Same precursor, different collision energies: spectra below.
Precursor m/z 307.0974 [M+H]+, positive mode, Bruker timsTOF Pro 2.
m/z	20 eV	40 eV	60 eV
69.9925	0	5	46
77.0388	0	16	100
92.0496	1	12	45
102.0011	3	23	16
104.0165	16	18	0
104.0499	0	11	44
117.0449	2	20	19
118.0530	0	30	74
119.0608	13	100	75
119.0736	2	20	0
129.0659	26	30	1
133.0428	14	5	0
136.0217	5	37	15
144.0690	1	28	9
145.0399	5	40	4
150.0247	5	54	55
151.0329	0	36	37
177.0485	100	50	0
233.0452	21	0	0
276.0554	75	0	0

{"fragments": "276.0554 C11H10N5O2S+, 133.0428 C4H9N2OS+, 129.0659 C5H9N2O2+, 104.0165 C3H6NOS+, 102.0011 C3H4NOS+, 77.0388 C6H5+, 69.9925 C2NO2+", "formula": "C12H14N6O2S", "smiles": "CNC(=O)NC(=O)C(C)Sc1nnnn1-c1ccccc1", "name": "3-methyl-1-{2-[(1-phenyl-1H-1,2,3,4-tetrazol-5-yl)sulfanyl]propanoyl}urea"}
